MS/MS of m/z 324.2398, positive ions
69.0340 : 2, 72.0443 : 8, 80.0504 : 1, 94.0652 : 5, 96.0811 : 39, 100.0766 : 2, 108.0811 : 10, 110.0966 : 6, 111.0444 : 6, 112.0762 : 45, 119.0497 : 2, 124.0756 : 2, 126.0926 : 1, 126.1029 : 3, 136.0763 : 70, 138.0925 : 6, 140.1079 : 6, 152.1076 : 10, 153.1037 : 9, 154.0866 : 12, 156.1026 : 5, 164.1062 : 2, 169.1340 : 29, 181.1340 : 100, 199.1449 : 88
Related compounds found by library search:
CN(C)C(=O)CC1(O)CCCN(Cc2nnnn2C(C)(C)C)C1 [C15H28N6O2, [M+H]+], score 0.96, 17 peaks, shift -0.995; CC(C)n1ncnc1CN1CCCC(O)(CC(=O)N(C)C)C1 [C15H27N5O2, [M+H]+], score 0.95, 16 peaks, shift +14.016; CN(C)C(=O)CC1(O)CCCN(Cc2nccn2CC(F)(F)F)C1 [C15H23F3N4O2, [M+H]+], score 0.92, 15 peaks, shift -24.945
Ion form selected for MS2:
[M+H]+
Chemical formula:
C16H29N5O2
Resolved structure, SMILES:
CCCn1c(C)nnc1CN1CCCC(O)(CC(=O)N(C)C)C1
MS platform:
Bruker timsTOF Pro 2
CE:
40 eV
Collision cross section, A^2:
179.3
